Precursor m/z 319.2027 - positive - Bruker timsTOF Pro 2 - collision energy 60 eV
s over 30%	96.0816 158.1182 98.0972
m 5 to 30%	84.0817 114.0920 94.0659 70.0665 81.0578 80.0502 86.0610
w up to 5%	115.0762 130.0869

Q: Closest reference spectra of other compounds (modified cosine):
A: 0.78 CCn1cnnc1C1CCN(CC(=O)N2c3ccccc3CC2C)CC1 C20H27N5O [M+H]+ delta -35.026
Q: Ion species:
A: [M+H]+
Q: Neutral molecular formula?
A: C18H26N2O3
Q: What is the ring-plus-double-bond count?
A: 7
Q: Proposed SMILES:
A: O=C(CN1CCCC(OCCO)C1)N1CCc2ccccc2C1
